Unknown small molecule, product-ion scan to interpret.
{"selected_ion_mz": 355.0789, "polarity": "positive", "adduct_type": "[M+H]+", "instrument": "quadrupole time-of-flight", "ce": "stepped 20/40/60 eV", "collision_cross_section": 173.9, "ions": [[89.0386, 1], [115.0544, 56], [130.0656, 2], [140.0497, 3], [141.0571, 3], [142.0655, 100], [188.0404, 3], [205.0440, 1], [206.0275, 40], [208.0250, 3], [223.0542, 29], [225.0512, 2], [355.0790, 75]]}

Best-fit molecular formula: C15H18N2O4S2
Annotated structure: Cc1cnc2c(S(=O)(=O)NC3(C)CCS(=O)(=O)C3)cccc2c1
